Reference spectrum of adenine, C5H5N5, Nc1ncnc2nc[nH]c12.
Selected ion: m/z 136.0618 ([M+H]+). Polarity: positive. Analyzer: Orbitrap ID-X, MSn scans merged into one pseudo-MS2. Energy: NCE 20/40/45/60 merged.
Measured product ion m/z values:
mz	norm. int.
136.0614	999
119.0350	376
92.0241	132
65.0132	89
67.0288	68
94.0397	47
55.0288	24
